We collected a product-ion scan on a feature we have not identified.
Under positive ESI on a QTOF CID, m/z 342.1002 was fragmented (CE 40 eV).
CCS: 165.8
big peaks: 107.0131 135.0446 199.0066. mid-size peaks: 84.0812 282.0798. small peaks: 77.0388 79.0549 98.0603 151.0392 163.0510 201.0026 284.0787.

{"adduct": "[M+H]+", "formula": "C15H19NO6S", "smiles": "O=C(O)CC1CCCCN1S(=O)(=O)c1cccc2c1OCCO2", "name": "2-[1-(2,3-dihydro-1,4-benzodioxine-5-sulfonyl)piperidin-2-yl]acetic acid"}
